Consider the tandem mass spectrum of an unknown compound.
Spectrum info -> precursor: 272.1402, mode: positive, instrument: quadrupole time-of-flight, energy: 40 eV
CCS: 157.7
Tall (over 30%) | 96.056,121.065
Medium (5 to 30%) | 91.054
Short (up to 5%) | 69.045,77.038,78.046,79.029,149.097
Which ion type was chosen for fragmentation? [M+H]+
What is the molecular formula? C15H17N3O2
Report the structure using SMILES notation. COc1ccc(CC(C)C(=O)Nc2cnccn2)cc1
